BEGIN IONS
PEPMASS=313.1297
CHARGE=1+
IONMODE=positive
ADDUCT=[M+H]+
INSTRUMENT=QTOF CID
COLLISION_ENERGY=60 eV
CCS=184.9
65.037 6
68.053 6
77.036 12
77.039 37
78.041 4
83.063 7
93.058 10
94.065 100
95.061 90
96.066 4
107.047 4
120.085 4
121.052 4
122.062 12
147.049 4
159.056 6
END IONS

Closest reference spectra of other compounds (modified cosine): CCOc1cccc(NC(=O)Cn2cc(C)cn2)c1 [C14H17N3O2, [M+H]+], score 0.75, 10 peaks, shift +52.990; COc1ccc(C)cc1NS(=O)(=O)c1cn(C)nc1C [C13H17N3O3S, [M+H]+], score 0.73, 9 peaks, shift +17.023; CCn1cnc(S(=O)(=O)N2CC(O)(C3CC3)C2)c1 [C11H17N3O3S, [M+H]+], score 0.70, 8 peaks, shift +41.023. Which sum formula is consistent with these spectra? C16H16N4O3. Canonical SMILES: Cc1cnn(Cc2cc(C(=O)Nc3c(C)cccc3O)no2)c1.
